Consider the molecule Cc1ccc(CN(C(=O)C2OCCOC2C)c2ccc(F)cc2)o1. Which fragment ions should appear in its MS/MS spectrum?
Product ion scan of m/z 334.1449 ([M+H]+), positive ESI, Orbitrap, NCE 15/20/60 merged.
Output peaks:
strong (>30%): 95.049 [C6H7O+] 240.103 [C12H15FNO3+]
medium (5-30%): 101.059 [C5H9O2+]
weak (<5%): 57.033 [C3H5O+] 43.018 [C2H3O+] 112.055 [C6H7FN+] 67.054 [C5H7+]
